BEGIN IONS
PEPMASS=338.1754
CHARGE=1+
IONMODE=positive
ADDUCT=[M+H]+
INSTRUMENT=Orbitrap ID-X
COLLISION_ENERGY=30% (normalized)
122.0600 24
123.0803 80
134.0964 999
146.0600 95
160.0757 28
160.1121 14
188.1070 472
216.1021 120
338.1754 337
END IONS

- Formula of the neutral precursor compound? C21H23NO3
- Write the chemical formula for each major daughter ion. 216.1021 C13H14NO2+, 188.1070 C12H14NO+, 146.0600 C9H8NO+, 134.0964 C9H12N+, 123.0803 C8H11O+
- Structure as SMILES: Cc1ccc(N2CC(C(=O)Oc3cc(C)ccc3C)CC2=O)c(C)c1
